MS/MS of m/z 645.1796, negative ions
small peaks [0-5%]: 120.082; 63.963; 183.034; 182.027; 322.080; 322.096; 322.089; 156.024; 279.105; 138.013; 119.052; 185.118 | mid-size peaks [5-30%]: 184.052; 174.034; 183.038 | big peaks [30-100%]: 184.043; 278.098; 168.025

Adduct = [2M-H]-
Formula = C14H17N3O4S
Fragments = 184.043 C8H10NO2S-; 174.034 C5H8N3O2S-
Groups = carboxylic acid, sulfonamide, benzene ring, pyrazole
Smiles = CCc1ccc(S(=O)(=O)NCc2cnn(C)c2)cc1C(=O)O
Instrument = Bruker timsTOF Pro 2
Collision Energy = 60 eV
Ccs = 233.0
